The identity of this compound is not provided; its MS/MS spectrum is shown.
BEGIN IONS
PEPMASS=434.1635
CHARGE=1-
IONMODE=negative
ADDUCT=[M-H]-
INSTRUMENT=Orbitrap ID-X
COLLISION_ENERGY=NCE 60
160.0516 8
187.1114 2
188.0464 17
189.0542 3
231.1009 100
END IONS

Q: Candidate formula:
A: C22H29NO6S
Q: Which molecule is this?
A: EiM07-16990
Q: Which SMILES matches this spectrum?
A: CCCCc1cc(=O)oc2c(C)c(OC(C)C(=O)NC(CCSC)C(=O)O)ccc12
